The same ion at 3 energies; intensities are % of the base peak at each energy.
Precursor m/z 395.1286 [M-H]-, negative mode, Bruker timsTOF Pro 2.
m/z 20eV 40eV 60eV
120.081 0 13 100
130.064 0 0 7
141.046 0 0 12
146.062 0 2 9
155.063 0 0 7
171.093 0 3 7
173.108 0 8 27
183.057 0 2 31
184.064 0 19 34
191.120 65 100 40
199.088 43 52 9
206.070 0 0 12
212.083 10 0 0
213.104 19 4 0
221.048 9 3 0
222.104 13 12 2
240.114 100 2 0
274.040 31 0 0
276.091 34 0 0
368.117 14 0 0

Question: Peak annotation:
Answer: 274.040 C13H9ClN3O2-; 212.083 C12H10N3O-; 199.088 C12H11N2O-; 191.120 C11H15N2O-; 183.057 C11H7N2O-; 173.108 C11H13N2-; 141.046 C9H5N2-; 120.081 C8H10N-
Question: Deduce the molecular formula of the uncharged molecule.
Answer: C21H21ClN4O2
Question: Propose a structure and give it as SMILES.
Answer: c1(N(C)CC(=O)Nc2c(C)cccc2C)cnn(-c2ccccc2)c(=O)c1Cl
